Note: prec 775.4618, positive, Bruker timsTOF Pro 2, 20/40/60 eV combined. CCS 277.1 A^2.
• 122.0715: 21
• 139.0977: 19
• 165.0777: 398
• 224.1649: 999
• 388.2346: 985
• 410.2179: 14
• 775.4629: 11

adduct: [2M+H]+
formula: C20H29N5O3
fragments: 388.2346 C20H30N5O3+, 224.1649 C13H22NO2+, 165.0777 C7H9N4O+
rdbe: 9
groups: alcohol; urea; benzene ring
smiles: Cc1cccc(OCC(O)CN(C(=O)NCc2nnc3n2CCC3)C(C)C)c1
